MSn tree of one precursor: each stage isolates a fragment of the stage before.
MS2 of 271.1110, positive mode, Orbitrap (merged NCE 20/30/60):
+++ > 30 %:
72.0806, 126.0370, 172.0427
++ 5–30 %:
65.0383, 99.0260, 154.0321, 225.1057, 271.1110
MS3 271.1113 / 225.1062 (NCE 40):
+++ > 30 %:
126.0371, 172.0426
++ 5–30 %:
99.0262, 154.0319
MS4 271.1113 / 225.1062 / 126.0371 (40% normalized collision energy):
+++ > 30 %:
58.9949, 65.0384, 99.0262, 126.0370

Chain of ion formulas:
C12H19N2O3S+, minus CH2O2 gives C11H17N2OS+, minus C5H9NO gives C6H8NS+
ADDUCT: [M+H]+
FORMULA: C12H18N2O3S
SMILES: CCCN(CC(=O)O)C(=O)c1ncsc1C(C)C
